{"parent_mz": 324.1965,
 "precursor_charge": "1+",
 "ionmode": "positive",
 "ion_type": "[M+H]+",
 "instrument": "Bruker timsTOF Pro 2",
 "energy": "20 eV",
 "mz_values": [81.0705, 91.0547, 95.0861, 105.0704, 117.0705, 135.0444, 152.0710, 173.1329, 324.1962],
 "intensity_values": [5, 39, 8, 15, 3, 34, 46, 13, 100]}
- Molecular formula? C21H25NO2
- Translate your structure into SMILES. c1ccccc1CC1CCCCC1NCc1ccc(C(=O)O)cc1
- Name: 4-{[(2-benzylcyclohexyl)amino]methyl}benzoic acid
